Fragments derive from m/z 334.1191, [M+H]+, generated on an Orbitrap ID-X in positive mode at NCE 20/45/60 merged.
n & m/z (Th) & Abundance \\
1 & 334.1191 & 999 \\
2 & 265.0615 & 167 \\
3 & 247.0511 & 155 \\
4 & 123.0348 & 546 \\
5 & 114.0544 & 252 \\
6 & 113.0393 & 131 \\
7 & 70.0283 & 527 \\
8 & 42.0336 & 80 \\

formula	C16H16FN3O4
fragments	247.0511 C12H8FN2O3+, 114.0544 C5H8NO2+, 70.0283 C3H4NO+
neutral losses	C4H9NO (morpholine) to 247.0511
rdbe	10
smiles	c1(OC)cc(=O)n(-c2ccc(F)cc2)nc1C(=O)N1CCOCC1
